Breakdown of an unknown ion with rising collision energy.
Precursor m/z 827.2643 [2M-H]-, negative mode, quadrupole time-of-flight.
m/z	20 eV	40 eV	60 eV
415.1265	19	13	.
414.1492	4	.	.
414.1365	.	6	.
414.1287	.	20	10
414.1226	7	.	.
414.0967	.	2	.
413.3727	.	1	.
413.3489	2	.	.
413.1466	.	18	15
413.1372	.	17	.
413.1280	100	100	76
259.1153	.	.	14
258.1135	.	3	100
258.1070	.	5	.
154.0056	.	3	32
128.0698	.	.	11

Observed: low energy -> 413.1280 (C22H22ClN2O4-) base peak; high energy -> 258.1135 (C15H16NO3-) base peak.
Elemental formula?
C22H23ClN2O4
Structure, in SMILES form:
O=C(CC(NC(=O)c1ccccc1Cl)c1ccccc1)NC1CCC(C(=O)O)C1
